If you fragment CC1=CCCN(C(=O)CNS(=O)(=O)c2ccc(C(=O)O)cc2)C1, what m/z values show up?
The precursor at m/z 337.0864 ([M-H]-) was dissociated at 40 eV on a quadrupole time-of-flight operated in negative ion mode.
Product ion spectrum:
293.098 8
156.012 65
141.001 100
139.994 3
96.082 2
93.035 4
92.051 9
77.040 7
CCS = 248.5
